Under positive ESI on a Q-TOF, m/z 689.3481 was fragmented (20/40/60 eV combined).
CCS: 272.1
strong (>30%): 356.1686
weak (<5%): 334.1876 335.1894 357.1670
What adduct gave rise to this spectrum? [2M+Na]+
Neutral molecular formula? C16H23N5O3
Major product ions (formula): 356.1686 C16H23N5NaO3+
